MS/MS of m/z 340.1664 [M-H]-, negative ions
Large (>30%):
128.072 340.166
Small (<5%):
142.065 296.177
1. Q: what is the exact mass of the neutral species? 341.1739
2. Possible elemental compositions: C19H23N3O3 (-0.8 ppm), C15H19N9O (+7.1 ppm), C11H24FN5O6 (+7.7 ppm); 42 CHNOPSFCl formulas within 10 ppm
3. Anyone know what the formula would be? C19H23N3O3
4. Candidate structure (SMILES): Cc1nn(-c2ccccc2)c(C)c1CC(=O)N1CCC(C)(C(=O)O)C1
5. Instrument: Bruker timsTOF Pro 2
6. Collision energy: 20/40/60 eV combined
7. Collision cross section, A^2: 193.1
